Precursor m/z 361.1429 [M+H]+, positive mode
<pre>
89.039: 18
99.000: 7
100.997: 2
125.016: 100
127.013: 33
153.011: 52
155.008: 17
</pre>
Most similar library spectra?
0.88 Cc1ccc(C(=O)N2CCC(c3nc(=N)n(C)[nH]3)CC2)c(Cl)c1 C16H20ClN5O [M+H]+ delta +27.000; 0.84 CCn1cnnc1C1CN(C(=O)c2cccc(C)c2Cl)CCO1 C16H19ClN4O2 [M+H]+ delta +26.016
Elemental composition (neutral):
C18H21ClN4O2
Precursor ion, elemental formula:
C18H22ClN4O2+
Peak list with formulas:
153.011 C8H6ClO+, 125.016 C7H6Cl+, 89.039 C7H5+
Diagnostic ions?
125.016 = chlorobenzyl
Which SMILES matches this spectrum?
CC(=O)Nc1c[nH]nc1C1CCCN(C(=O)c2ccc(C)c(Cl)c2)C1
Instrument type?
Bruker timsTOF Pro 2
Which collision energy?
60 eV
Collision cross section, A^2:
184.3
